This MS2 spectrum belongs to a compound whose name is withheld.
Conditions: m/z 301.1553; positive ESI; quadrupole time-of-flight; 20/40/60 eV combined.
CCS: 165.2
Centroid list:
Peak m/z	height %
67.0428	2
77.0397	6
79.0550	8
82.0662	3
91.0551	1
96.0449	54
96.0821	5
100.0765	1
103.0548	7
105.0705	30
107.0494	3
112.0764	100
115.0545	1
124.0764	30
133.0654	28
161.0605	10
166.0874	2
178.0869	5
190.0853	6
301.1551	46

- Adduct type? [M+H]+
- Peaks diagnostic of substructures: 77.0397 = phenyl
- Which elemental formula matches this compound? C17H20N2O3
- Putative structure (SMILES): c1cccc2c1OCC(C(=O)NCc1c(CC)noc1C)C2
- Exam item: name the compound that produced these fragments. N-[(3-ethyl-5-methyl-1,2-oxazol-4-yl)methyl]-3,4-dihydro-2H-1-benzopyran-3-carboxamide
